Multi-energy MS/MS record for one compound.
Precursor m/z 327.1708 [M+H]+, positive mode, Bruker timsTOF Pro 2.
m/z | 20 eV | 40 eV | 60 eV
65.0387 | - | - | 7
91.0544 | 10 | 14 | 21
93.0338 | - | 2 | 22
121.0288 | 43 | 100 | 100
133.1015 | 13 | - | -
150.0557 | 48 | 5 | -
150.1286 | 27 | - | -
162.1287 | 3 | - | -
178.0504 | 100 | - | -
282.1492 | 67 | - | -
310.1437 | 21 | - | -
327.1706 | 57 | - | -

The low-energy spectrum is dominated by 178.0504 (C9H8NO3+), the high-energy spectrum by 121.0288 (C7H5O2+).
Assign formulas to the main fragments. 310.1437 C19H20NO3+, 282.1492 C18H20NO2+, 178.0504 C9H8NO3+, 150.1286 C10H16N+, 150.0557 C8H8NO2+, 133.1015 C10H13+, 121.0288 C7H5O2+, 93.0338 C6H5O+
Elemental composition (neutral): C19H22N2O3
SMILES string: CCC(CNC(=O)c1ccccc1OCC(N)=O)c1ccccc1
